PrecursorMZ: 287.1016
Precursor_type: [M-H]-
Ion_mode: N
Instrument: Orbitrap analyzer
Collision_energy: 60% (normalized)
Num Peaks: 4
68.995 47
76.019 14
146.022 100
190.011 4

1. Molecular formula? C13H15F3N2O2
2. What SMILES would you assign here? O=C(NCC1CCCOC1)c1ccc(C(F)(F)F)nc1
